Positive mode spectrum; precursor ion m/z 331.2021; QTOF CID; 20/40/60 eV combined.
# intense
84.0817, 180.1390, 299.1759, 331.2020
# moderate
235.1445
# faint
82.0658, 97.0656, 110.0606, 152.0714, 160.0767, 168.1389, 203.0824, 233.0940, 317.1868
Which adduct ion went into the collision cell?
[M+H]+
Proposed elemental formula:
C19H26N2O3
Report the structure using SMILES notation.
COC(=O)c1cccc(NC2CCN(C(=O)CC3CCC3)CC2)c1
